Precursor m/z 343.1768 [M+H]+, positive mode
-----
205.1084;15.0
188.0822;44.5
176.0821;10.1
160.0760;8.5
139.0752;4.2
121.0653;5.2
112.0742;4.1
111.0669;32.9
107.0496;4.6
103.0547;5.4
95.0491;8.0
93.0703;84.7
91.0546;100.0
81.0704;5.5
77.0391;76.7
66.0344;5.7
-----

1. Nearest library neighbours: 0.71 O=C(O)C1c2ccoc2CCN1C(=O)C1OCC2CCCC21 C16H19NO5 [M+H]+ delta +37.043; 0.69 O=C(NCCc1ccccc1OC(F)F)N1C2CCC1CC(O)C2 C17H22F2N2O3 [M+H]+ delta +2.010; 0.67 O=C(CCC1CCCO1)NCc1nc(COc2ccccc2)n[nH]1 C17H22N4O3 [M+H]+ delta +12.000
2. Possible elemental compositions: C18H22N4O3 (+1.0 ppm), C14H26F3N2O2P (+3.3 ppm), C17H27ClN2O3 (-4.4 ppm), C11H27N4O6P (+7.9 ppm), C10H23FN6O6 (+9.4 ppm); 49 CHNOPSFCl formulas within 10 ppm
3. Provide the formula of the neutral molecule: C18H22N4O3
4. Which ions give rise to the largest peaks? 188.0822 C10H10N3O+; 111.0669 C4H7N4+; 93.0703 C7H9+; 91.0546 C7H7+; 77.0391 C6H5+
5. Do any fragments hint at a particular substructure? 77.0391 = phenyl
6. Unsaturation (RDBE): 10
7. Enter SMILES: O=C(NCc1nc(COc2ccccc2)n[nH]1)C1CC12CCOCC2
8. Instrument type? Bruker timsTOF Pro 2
9. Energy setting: 40 eV
10. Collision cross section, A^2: 190.1
